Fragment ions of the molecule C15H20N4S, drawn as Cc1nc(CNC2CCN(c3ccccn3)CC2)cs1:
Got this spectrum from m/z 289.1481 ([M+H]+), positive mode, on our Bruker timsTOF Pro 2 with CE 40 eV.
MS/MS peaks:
strong (>30%): 107.061 [C6H7N2+]
medium (5-30%): 78.034 [C5H4N+] 133.076 [C8H9N2+] 161.107 [C10H13N2+]
weak (<5%): 112.021 [C5H6NS+]
